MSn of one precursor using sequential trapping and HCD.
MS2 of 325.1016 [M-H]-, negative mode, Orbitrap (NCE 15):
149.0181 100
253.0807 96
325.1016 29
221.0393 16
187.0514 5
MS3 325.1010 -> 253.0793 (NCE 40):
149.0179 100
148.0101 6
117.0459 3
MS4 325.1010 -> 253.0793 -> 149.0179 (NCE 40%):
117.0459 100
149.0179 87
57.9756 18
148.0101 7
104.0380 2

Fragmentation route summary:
C18H17N2O2S- -(C3H4O2)-> C15H13N2S- -(C8H8)-> C7H5N2S-
Question: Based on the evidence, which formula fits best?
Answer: C18H18N2O2S
Question: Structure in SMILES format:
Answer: O=C(O)CCn1c(SCCc2ccccc2)nc2ccccc21
